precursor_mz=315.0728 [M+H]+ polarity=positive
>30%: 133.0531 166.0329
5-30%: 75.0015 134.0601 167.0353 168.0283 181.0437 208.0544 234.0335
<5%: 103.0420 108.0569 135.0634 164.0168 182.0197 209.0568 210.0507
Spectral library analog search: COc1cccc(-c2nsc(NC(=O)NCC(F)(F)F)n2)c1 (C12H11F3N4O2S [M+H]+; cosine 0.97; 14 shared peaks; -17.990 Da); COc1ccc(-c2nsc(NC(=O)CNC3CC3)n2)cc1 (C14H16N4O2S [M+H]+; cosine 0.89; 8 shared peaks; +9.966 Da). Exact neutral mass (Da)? 314.0649. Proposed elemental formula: C12H12F2N4O2S. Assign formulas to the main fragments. 234.0335 C10H8N3O2S+; 208.0544 C9H10N3OS+. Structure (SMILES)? COc1cccc(-c2nsc(NC(=O)NCC(F)F)n2)c1. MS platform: Bruker timsTOF Pro 2. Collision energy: 40 eV. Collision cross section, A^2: 170.8.
